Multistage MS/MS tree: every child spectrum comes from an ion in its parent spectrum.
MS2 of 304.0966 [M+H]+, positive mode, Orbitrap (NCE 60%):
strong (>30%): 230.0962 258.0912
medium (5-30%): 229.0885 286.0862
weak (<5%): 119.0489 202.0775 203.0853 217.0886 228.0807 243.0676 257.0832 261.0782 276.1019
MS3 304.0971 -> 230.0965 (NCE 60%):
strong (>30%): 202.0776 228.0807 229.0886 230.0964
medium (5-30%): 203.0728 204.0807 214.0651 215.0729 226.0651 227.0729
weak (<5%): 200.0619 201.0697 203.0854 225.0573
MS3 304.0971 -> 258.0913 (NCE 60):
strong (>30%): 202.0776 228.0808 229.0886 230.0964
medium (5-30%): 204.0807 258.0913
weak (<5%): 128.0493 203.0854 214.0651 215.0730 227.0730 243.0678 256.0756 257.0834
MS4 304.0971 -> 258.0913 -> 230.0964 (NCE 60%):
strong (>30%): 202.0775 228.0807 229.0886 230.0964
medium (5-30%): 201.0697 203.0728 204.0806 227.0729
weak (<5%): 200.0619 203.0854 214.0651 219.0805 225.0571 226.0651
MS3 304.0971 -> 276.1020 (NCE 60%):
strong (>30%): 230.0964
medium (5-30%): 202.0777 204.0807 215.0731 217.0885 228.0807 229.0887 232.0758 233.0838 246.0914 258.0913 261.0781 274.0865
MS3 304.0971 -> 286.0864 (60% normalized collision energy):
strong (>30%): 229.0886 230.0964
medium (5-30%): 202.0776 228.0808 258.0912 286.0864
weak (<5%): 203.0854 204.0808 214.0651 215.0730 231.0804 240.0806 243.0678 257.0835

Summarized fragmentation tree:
C19H14NO3+ -(C2H2O3)-> C17H12N+
C19H14NO3+ -(CH2O2)-> C18H12NO+ -(CO)-> C17H12N+
C19H14NO3+ -(CO)-> C18H14NO2+
C19H14NO3+ -(H2O)-> C19H12NO2+
Candidate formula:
C19H13NO3
Can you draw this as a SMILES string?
c1c(-c2nc3ccccc3cc2C(=O)O)oc2cc(C)ccc12
